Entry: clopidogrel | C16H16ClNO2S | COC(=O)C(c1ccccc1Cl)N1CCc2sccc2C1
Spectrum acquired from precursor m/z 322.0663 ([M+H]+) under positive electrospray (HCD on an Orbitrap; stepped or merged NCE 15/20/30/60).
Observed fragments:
+++ (over 30%): 322.066 [C16H17ClNO2S+], 212.047 [C10H11ClNO2+], 155.026 [C8H8ClO+], 125.015 [C7H6Cl+]
++ (5 to 30%): 184.052 [C9H11ClNO+], 183.021 [C9H8ClO2+], 152.026 [C8H7ClN+], 105.033, 91.054 [C7H7+], 45.034 [C2H5O+]
+ (up to 5%): 154.042 [C8H9ClN+], 109.065
